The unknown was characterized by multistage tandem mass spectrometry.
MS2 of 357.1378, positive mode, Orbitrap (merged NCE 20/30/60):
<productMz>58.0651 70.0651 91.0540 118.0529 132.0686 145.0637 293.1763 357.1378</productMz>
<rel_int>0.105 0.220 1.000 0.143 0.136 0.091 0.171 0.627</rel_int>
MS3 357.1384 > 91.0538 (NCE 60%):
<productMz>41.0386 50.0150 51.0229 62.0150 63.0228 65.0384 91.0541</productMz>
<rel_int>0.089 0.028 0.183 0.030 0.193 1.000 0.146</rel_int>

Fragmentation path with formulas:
C18H21N4O2S+ -(C11H14N4O2S)-> C7H7+
Question: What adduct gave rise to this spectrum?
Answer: [M+H]+
Question: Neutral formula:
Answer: C18H20N4O2S
Question: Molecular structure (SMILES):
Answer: S(=O)(=O)(Cc1ccccc1)N(C)C1CCN(c2ccc(C#N)nc2)C1
Question: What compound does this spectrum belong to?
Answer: N-[1-(6-cyanopyridin-3-yl)pyrrolidin-3-yl]-N-methyl-1-phenylmethanesulfonamide
